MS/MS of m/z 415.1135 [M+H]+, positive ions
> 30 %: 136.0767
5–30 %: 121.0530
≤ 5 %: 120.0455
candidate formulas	C16H15ClN10O2 (-1.4 ppm), C15H21F3N2O6S (-2.5 ppm), C21H19FN2O4S (+3.1 ppm), C11H12F6N10O (-9.1 ppm), C25H19O4P (+10.0 ppm); 239 CHNOPSFCl formulas within 10 ppm
formula	C21H19FN2O4S
rdbe	13
smiles	COc1ccccc1N(CC(=O)Nc1cccc(F)c1)S(=O)(=O)c1ccccc1
instrument	Bruker timsTOF Pro 2
collision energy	40 eV
ccs	192.4
